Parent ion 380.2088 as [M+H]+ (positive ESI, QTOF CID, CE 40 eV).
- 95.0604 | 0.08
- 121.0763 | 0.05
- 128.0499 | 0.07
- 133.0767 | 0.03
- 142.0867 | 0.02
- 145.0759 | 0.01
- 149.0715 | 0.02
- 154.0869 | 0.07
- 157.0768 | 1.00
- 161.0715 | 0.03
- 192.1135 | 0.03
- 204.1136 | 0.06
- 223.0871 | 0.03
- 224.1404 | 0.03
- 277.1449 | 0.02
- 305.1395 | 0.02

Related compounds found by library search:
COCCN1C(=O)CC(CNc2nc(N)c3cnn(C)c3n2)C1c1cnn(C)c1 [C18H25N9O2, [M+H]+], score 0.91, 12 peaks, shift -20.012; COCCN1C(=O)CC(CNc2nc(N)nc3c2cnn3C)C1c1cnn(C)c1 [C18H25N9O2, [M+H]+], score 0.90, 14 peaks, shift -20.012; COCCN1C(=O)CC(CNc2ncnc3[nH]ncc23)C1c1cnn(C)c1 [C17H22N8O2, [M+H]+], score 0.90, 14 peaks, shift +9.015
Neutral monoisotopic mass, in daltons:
379.2008
Possible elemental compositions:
C14H30F4N3O2P (+0.9 ppm), C21H25N5O2 (+1.8 ppm), C10H28ClF2N9O2 (-1.9 ppm), C17H30FNO7 (+2.4 ppm), C18H29ClF3N3 (+3.5 ppm); 42 CHNOPSFCl formulas within 10 ppm
Empirical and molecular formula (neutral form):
C21H25N5O2
Peak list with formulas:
157.0768 C10H9N2+; 154.0869 C8H12NO2+; 95.0604 C5H7N2+
Neutral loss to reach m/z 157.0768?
C11H17N3O2
Deduced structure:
COCCN1C(=O)CC(CNc2ccc3ccccc3n2)C1c1cnn(C)c1
